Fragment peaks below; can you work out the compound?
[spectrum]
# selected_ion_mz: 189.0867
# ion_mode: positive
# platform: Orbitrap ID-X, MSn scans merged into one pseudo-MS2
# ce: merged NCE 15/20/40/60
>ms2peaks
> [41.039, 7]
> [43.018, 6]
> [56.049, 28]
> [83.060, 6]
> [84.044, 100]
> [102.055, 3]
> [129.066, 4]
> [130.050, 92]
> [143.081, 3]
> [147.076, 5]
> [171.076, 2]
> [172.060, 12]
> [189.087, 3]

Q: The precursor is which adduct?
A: [M+H]+
Q: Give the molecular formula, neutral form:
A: C7H12N2O4
Q: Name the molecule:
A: N-Acetyl-L-glutamine
Q: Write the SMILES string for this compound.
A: CC(=O)NC(CCC(N)=O)C(=O)O
